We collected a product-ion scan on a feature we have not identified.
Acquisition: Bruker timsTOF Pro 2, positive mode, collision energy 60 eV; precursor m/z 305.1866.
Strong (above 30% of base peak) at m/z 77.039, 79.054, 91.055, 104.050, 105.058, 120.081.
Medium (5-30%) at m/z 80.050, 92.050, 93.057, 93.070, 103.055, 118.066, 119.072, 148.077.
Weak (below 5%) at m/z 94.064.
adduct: [M+H]+
formula: C17H24N2O3
smiles: c1(N(C)C)cccc(C(=O)N2CCOC(C3CCCO3)C2)c1
name: N,N-dimethyl-3-[2-(oxolan-2-yl)morpholine-4-carbonyl]aniline
